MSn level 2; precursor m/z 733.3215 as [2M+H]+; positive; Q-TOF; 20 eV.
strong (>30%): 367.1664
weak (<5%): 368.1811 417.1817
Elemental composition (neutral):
C21H22N2O4
Which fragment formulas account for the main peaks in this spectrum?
367.1664 C21H23N2O4+
